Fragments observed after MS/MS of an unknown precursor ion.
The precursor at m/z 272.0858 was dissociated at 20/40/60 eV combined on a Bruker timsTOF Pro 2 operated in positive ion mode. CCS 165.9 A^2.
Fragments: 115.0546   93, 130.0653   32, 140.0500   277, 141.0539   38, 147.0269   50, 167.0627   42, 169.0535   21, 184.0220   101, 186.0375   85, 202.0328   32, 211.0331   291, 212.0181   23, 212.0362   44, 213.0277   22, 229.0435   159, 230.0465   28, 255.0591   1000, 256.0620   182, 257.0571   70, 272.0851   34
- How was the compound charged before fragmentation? [M+H]+
- Losses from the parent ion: H3N (ammonia) to 255.0591
- What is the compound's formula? C14H13N3OS
- Which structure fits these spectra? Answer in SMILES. c1cccc(-c2csc3ncn(CCN)c(=O)c23)c1
